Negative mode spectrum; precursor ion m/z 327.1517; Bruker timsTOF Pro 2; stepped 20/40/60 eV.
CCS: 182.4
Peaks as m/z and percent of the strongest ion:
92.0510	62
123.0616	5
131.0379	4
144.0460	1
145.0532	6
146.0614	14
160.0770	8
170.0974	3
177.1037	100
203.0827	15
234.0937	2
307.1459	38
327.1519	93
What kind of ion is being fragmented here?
[M-H]-
Theoretical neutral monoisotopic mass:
328.1587
Which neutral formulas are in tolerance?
C19H21FN2O2 (+0.8 ppm), C9H19F3N8O2 (+2.0 ppm), C18H26ClFO2 (-4.8 ppm), C12H18F2N8O (+5.5 ppm); 40 CHNOPSFCl formulas within 10 ppm
MolecularFormula:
C19H21FN2O2
Detected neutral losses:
FH (hydrogen fluoride) to 307.1459
Proposed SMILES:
CC(C(=O)NC(C)(C)C(=O)Nc1ccccc1)c1ccccc1F
